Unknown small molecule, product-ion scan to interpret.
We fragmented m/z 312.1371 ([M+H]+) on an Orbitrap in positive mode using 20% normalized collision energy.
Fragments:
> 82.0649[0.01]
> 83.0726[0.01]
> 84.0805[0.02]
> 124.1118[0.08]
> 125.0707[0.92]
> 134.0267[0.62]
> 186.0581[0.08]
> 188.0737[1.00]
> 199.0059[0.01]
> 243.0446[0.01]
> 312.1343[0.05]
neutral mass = 311.1304
precursor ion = C14H22N3O3S+
fragments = 188.0737 C8H14NO2S+; 186.0581 C8H12NO2S+; 134.0267 C4H8NO2S+; 125.0707 C6H9N2O+
formula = C14H21N3O3S
rdbe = 6
groups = sulfonamide; piperidine; pyrimidine
smiles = CCc1cnc(OC2CCN(S(=O)(=O)C3CC3)CC2)nc1
